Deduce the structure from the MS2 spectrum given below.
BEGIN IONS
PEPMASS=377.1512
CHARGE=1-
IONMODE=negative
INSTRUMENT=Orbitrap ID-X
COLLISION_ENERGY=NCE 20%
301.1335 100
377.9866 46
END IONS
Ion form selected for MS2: [M-H]-
Monoisotopic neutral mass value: 378.1580
Ion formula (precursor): C22H21N2O4-
Formula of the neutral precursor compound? C22H22N2O4
Number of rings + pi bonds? 13
Exam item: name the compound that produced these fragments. Ambrisentan
Give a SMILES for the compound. COC(c1ccccc1)(c1ccccc1)C(Oc1nc(C)cc(C)n1)C(=O)O
